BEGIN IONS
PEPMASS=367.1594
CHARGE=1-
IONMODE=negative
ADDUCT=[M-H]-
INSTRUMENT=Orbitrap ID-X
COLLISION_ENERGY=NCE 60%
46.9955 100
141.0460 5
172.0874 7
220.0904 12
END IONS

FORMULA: C20H24N4OS
GROUPS: urea, thioether, benzene ring, imidazole
SMILES: CSCCC(NC(=O)NCCc1ccccc1)c1nc2ccccc2[nH]1
